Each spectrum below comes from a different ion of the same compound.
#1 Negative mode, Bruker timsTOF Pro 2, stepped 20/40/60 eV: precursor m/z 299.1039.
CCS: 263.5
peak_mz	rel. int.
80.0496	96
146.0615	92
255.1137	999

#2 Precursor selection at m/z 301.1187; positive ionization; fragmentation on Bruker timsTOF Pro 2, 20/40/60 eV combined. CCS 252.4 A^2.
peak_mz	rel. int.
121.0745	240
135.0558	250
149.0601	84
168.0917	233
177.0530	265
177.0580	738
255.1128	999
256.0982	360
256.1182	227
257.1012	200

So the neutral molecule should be 300.1112 from 299.1039 as [M-H]-; 300.1114 from 301.1187 as [M+H]+.
Q: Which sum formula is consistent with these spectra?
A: C16H16N2O4
Q: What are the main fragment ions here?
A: from the [M-H]- precursor, 255.1137 C15H15N2O2-, 146.0615 C9H8NO-, 80.0496 C5H6N-
Q: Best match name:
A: 2-(2,3-dihydro-1-benzofuran-5-yl)-2-[(1-methyl-1H-pyrrol-2-yl)formamido]acetic acid
Q: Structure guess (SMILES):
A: Cn1cccc1C(=O)NC(C(=O)O)c1ccc2c(c1)CCO2
